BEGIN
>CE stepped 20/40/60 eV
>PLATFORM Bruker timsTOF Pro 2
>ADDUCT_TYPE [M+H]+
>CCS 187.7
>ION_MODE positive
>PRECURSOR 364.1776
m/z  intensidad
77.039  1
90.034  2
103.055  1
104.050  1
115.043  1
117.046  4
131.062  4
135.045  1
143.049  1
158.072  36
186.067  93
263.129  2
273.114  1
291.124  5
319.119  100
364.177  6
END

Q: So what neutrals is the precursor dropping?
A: C2H7N (dimethylamine or ethylamine) to 319.119
Q: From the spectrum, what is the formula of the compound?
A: C20H21N5O2
Q: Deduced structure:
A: CCNC(=O)c1ccc(C)c(NC(=O)c2ccc(-c3ncn(C)n3)cc2)c1
